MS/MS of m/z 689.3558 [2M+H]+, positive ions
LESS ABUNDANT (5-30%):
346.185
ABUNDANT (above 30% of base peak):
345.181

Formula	C19H24N2O4
Fragments	345.181 C19H25N2O4+
Instrument	Bruker timsTOF Pro 2
Collision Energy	20 eV
Ccs	258.4
